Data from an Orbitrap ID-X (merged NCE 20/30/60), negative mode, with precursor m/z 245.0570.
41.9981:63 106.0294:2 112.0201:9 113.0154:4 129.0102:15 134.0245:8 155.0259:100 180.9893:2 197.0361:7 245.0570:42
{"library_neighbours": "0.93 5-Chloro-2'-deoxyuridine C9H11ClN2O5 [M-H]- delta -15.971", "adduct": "[M-H]-", "formula": "C9H11FN2O5", "fragments": "197.0361 C8H6FN2O3-; 155.0259 C6H4FN2O2-; 129.0102 C4H2FN2O2-; 113.0154 C4H2FN2O-; 41.9981 CNO-", "class": "Pyrimidine nucleosides / Pyrimidine 2-deoxyribonucleosides", "name": "floxuridine", "smiles": "O=c1[nH]c(=O)n(C2CC(O)C(CO)O2)cc1F"}
